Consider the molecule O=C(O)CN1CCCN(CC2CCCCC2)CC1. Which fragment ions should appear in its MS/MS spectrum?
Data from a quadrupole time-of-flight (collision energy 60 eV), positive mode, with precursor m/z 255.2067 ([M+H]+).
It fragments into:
>30%:
72.0821 [C4H10N+], 88.0771 [C4H10NO+], 70.0661 [C4H8N+], 97.1024 [C7H13+], 102.0556 [C4H8NO2+], 111.0920 [C6H11N2+], 84.0816 [C5H10N+], 98.0840 [C5H10N2+]
5-30%:
116.0705 [C5H10NO2+], 140.1444 [C9H18N+], 69.0709 [C5H9+]
CCS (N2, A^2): 160.1
